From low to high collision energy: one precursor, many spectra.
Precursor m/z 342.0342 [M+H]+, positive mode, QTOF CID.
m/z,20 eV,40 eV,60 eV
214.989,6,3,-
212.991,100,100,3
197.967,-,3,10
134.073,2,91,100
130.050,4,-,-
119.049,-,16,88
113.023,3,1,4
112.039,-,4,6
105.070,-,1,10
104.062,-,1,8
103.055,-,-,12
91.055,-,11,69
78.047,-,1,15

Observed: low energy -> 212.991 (C9H10BrO+) base peak; high energy -> 134.073 (C9H10O+) base peak.
Can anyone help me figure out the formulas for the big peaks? 212.991 C9H10BrO+, 197.967 C8H7BrO+, 134.073 C9H10O+, 105.070 C8H9+, 103.055 C8H7+, 91.055 C7H7+, 78.047 C6H6+. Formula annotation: C14H16BrNO4. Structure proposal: COc1ccc(C(C)NC(=O)C2CC2C(=O)O)cc1Br. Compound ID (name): 2-{[1-(3-bromo-4-methoxyphenyl)ethyl]carbamoyl}cyclopropane-1-carboxylic acid.
